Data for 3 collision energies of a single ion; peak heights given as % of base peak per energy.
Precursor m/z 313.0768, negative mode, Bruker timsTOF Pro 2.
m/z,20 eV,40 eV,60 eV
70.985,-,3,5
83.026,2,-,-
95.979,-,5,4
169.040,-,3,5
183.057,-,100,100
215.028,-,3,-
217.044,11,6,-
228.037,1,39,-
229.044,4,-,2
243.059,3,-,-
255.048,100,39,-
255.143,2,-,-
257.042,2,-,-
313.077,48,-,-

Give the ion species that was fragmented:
[M-H]-
What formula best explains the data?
C15H14N4O2S
Structure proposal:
Cc1nnc(CSc2nc(=O)c(C)c(-c3ccccc3)[nH]2)o1
